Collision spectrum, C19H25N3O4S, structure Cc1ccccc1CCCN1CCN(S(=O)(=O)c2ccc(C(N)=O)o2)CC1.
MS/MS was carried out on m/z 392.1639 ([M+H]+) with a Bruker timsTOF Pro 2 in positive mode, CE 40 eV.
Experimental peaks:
> 98.084 (0.04)
> 99.092 (1.00)
> 105.070 (0.49)
> 133.102 (0.04)
> 174.129 (0.12)
> 176.144 (0.35)
> 217.170 (0.12)
> 219.186 (0.06)
> 392.165 (0.43)
